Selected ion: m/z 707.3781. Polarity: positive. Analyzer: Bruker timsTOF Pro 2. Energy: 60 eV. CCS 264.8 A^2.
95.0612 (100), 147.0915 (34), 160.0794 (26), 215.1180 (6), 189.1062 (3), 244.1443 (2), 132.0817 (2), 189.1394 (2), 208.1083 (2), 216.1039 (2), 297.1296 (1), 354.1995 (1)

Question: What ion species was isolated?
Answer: [2M+H]+
Question: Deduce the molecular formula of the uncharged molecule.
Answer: C19H23N5O2
Question: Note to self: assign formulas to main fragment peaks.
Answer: 215.1180 C13H15N2O+, 147.0915 C9H11N2+, 95.0612 C5H7N2+
Question: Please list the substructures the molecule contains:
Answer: amide; lactam; pyridine; pyrazole
Question: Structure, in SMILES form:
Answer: Cn1cc(CNC(=O)C2CCC(=O)N(C3CC3)C2c2ccncc2)cn1
